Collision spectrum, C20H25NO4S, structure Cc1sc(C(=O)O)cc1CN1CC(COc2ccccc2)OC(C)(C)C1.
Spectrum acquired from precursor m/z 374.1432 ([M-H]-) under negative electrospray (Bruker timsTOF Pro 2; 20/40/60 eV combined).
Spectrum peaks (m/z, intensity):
BEGIN PEAKS
picco 330.154 int. 100
picco 93.035 int. 98
picco 109.012 int. 19
picco 374.144 int. 6
END PEAKS
CCS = 197.5
